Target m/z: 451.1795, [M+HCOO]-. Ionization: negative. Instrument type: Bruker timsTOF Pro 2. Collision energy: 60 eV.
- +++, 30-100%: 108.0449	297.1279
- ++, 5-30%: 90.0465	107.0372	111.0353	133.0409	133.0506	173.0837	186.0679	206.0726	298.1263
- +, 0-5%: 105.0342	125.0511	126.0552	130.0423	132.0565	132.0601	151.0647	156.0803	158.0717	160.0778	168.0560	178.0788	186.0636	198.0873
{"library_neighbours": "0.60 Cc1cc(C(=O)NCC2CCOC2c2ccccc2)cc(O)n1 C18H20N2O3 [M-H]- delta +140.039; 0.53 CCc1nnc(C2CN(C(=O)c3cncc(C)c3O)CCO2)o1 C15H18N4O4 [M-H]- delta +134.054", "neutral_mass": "406.1805", "formula": "C23H23FN4O2", "fragments": "178.0788 C9H9FN3-; 158.0717 C9H8N3-; 132.0565 C7H6N3-; 111.0353 C5H4FN2-; 108.0449 C6H6NO-", "smiles": "Cc1ccc(OCc2cccc(C(=O)NC3CCN(c4ncccc4F)C3)c2)cn1", "name": "N-[1-(3-fluoropyridin-2-yl)pyrrolidin-3-yl]-3-{[(6-methylpyridin-3-yl)oxy]methyl}benzamide"}
